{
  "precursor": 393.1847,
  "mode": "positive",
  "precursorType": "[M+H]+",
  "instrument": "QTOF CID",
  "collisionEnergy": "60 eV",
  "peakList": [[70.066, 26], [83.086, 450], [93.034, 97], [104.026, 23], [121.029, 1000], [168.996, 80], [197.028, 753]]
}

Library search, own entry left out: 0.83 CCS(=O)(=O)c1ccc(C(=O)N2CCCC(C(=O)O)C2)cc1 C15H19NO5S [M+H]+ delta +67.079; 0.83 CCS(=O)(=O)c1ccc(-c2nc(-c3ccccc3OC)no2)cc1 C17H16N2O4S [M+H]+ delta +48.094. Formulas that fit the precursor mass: C20H28N2O4S (+1.1 ppm), C21H24N6S (-2.3 ppm), C11H25N10O4P (-6.0 ppm), C14H28ClF3N4O3 (-7.1 ppm); 104 CHNOPSFCl formulas within 10 ppm. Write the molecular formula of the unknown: C20H28N2O4S. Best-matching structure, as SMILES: CCS(=O)(=O)c1ccc(C(=O)NC2CCN(C(=O)C3CCCCC3)C2)cc1.
